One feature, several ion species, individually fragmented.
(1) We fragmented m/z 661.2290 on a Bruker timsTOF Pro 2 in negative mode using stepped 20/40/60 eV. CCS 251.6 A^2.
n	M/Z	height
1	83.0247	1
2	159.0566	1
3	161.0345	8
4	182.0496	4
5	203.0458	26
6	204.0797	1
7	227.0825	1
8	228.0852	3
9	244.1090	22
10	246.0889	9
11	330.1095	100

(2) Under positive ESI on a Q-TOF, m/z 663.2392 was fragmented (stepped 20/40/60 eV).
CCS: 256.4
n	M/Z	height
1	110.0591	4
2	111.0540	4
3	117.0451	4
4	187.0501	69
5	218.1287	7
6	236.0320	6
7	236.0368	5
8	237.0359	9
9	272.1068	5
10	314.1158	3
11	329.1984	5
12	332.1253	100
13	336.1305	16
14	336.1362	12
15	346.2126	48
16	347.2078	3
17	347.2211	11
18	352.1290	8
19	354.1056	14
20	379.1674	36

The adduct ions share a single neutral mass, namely 331.1181 from 661.2290 as [2M-H]-; 331.1160 from 663.2392 as [2M+H]+.
Formula: C16H17N3O5
What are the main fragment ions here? from the [2M+H]+ precursor, 332.1253 C16H18N3O5+, 218.1287 C12H16N3O+, 187.0501 C10H7N2O2+, 117.0451 C7H5N2+, 110.0591 C6H8NO+
Tentative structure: Cc1nc(-c2cccc(C(=O)N3CCOC(CC(=O)O)C3)c2)no1
